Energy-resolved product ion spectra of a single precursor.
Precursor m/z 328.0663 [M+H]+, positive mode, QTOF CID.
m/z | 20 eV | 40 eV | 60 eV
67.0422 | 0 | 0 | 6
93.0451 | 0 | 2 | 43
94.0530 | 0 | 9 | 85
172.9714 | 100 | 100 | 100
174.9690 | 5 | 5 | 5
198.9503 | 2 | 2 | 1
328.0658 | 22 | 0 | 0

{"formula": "C13H18BrN3O2", "smiles": "CC1(C)CC(NC(=O)Nc2ccncc2Br)CCO1"}
